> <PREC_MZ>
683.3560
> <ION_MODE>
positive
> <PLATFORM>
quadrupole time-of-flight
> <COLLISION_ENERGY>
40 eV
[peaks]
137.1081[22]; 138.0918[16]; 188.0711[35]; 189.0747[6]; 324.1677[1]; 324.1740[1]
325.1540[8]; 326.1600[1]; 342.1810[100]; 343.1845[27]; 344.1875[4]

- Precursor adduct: [2M+H]+
- Determine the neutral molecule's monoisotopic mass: 341.1739
- Best-fit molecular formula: C19H23N3O3
- Can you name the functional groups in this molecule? amide; lactam; benzene ring
- Predicted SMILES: CC1(C)C(=O)Nc2cc(C(=O)NC3CCC(=O)NC3C3CC3)ccc21
